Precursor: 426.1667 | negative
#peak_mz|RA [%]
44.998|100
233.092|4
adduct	[M+HCOO]-
formula	C21H23N3O4
precursor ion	C22H24N3O6-
smiles	O=C(NCCc1ccccc1)NCC1CC(=O)N(c2ccc3c(c2)OCO3)C1
instrument	Orbitrap ID-X
collision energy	NCE 20
